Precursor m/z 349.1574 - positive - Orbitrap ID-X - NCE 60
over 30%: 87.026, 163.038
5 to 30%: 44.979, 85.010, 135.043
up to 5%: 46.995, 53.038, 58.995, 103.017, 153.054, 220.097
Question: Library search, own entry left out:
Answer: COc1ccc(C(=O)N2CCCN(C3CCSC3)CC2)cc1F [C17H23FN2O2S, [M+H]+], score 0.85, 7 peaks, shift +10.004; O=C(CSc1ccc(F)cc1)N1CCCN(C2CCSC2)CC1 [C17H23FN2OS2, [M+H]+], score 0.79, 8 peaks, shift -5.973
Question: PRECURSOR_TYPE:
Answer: [M+H]+
Question: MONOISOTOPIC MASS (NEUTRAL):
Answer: 348.1508
Question: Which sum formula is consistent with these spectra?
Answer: C18H24N2O3S
Question: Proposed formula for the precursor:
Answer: C18H25N2O3S+
Question: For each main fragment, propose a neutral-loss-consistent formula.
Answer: 163.038 C9H7O3+; 135.043 C8H7O2+; 87.026 C4H7S+; 85.010 C4H5S+; 58.995 C2H3S+; 53.038 C4H5+; 44.979 CHS+
Question: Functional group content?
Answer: ester; amide; methoxy; tertiary amine; thioether; benzene ring
Question: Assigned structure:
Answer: COC(=O)c1ccc(C(=O)N2CCCN(C3CCSC3)CC2)cc1
